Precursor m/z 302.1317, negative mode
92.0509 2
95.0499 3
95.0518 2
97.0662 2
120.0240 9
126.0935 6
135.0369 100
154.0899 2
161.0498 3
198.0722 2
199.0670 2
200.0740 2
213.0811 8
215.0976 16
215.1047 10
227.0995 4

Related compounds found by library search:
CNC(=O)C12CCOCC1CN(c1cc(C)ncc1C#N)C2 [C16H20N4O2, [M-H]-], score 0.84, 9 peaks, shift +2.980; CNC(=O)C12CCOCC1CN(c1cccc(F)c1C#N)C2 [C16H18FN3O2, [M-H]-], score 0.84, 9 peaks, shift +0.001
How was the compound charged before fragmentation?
[M-H]-
Possible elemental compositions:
C16H18FN3O2 (+2.2 ppm), C14H23FNO3P (-3.2 ppm), C10H23ClFN3O4 (+9.4 ppm); 27 CHNOPSFCl formulas within 10 ppm
Which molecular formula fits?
C16H18FN3O2
What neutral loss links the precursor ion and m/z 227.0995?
C2H5NO2
Which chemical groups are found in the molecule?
amide, aniline nitrogen, nitrile, benzene ring, pyrrolidine, aryl fluoride
In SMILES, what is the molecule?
C(=O)(NC)C12CCOCC1CN(c1ccc(F)cc1C#N)C2
Instrument:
Bruker timsTOF Pro 2
Energy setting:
40 eV
Collision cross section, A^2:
171.8
